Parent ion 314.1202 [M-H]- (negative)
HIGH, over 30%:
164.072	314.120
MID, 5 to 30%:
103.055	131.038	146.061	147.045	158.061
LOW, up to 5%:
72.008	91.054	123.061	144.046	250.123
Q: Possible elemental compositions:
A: C18H18FNO3 (+1.3 ppm), C10H17N7O5 (-5.2 ppm), C9H23FN5O2PS (-6.1 ppm), C15H22FNO3S (-9.4 ppm); 43 CHNOPSFCl formulas within 10 ppm
Q: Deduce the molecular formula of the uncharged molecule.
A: C18H18FNO3
Q: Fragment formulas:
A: 164.072 C9H10NO2-; 147.045 C9H7O2-; 146.061 C9H8NO-; 131.038 C8H5NO-; 103.055 C8H7-
Q: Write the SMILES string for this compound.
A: c1ccccc1CC(NC(=O)C(C)c1ccccc1F)C(=O)O
Q: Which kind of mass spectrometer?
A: Bruker timsTOF Pro 2
Q: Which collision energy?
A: 20/40/60 eV combined
Q: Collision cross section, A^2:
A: 243.4
